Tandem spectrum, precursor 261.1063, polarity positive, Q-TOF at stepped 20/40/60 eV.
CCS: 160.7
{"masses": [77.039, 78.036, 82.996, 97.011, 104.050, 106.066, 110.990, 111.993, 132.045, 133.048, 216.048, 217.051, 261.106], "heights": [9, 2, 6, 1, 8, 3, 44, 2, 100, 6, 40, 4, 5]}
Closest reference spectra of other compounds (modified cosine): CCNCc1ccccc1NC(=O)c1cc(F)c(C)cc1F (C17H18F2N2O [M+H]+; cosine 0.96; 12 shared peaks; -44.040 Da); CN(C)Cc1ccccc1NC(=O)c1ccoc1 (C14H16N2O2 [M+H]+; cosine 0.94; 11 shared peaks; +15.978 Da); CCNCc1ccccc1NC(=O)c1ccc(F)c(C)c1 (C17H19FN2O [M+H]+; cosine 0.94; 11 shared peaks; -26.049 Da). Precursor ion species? [M+H]+. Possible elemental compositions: C14H16N2OS (+2.7 ppm), C11H14F6 (-3.6 ppm), C8H18F2N2O3S (-6.1 ppm), C15H17O2P (+9.3 ppm); 24 CHNOPSFCl formulas within 10 ppm. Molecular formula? C14H16N2OS. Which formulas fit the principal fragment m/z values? 216.048 C12H10NOS+; 132.045 C8H6NO+; 110.990 C5H3OS+. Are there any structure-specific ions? 77.039 = phenyl. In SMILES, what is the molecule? N(C(=O)c1ccsc1)c1ccccc1CNCC.
